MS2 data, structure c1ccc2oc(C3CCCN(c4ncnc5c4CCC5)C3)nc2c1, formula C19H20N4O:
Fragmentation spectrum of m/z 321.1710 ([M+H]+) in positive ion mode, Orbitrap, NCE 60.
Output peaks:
s, over 30%: 186.091
m, 5 to 30%: 136.087, 148.087, 162.103, 172.076, 174.103, 202.134, 321.172
